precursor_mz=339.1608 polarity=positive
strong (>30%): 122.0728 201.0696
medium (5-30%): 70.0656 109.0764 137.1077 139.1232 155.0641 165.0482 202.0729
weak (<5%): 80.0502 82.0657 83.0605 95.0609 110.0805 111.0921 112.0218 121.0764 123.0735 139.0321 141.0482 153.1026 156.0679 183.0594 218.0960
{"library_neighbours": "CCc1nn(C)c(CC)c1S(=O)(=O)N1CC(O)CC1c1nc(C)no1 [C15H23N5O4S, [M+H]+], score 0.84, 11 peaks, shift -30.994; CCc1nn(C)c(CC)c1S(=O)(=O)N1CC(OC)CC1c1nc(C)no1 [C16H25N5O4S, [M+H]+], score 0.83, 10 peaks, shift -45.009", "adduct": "[M+H]+", "neutral_mass": "338.1525", "formula": "C14H22N6O2S", "smiles": "CCc1nn(C)c(CC)c1S(=O)(=O)NC1CCCn2ncnc21", "instrument": "Bruker timsTOF Pro 2", "collision_energy": "40 eV", "ccs": "178.1"}
